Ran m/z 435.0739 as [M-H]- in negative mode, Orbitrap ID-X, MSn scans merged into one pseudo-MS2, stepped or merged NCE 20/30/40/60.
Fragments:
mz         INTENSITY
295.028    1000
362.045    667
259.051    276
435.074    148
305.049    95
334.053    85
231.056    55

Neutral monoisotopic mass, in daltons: 436.0826. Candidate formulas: C17H9F5N8O (-1.8 ppm), C27H17ClN2S (+2.5 ppm), C23H17ClN2O5 (-3.3 ppm), C19H12F4N4O4 (+3.9 ppm), C16H31Cl2O3PS2 (-4.0 ppm); 167 CHNOPSFCl formulas within 5 ppm. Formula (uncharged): C23H17ClN2O5. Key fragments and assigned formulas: 295.028 C16H8ClN2O2-; 259.051 C16H7N2O2-; 231.056 C15H7N2O-. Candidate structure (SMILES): COC(=O)COc1cc(-c2cccc(Cl)c2)nc2ccc(NC(=O)c3ccco3)cc12. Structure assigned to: METHYL 2-{[2-(3-CHLOROPHENYL)-6-(FURAN-2-AMIDO)QUINOLIN-4-YL]OXY}ACETATE.
